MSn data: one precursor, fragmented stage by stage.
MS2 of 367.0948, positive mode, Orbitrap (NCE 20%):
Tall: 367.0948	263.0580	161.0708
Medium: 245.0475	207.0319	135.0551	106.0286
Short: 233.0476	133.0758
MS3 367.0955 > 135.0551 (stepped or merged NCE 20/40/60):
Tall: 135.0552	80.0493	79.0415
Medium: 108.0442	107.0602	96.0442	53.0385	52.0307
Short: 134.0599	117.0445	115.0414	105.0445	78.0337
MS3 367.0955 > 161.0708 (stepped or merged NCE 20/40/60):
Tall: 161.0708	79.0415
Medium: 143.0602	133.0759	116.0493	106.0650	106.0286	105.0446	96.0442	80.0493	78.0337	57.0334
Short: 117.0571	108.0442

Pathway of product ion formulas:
C19H16ClN4O2+ -(C12H9ClN2O)-> C7H7N2O+
C19H16ClN4O2+ -(C10H7ClN2O)-> C9H9N2O+
Q: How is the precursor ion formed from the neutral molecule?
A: [M+H]+
Q: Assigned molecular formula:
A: C19H15ClN4O2
Q: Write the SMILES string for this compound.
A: O=C(c1cccnc1)N1CC(n2nc(-c3ccc(Cl)cc3)ccc2=O)C1
